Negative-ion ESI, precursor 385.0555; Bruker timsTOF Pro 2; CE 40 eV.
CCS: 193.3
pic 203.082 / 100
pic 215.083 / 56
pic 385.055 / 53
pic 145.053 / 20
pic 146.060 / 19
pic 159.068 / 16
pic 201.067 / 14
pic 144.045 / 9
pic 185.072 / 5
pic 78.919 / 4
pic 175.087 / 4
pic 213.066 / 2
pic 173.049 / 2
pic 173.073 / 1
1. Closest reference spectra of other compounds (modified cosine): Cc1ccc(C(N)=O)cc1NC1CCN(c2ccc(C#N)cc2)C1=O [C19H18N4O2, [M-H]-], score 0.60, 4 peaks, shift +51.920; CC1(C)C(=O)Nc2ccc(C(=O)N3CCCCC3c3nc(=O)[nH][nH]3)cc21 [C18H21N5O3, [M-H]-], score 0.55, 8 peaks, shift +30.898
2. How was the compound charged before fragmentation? [M-H]-
3. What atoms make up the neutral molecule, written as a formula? C19H19BrN2O2
4. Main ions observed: 215.083 C12H11N2O2-, 203.082 C11H11N2O2-, 145.053 C9H7NO-
5. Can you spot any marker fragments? 78.919 = bromide
6. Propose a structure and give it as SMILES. CN(CCc1ccc(Br)cc1)C(=O)c1ccc2c(c1)CCC(=O)N2
